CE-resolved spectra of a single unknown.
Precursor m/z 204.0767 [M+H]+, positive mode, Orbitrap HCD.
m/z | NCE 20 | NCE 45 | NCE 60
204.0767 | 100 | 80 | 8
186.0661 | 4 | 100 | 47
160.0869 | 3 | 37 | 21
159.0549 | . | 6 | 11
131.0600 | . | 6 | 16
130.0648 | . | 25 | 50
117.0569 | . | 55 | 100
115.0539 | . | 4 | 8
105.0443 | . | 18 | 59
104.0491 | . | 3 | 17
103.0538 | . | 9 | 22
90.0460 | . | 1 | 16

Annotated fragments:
186.0661 C10H8N3O+, 160.0869 C9H10N3+
Neutral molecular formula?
C10H9N3O2
Name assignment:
1-methyl-3-(pyridin-3-yl)-1H-pyrazole-4-carboxylic acid
Best-matching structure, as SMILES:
Cn1cc(C(=O)O)c(-c2cccnc2)n1
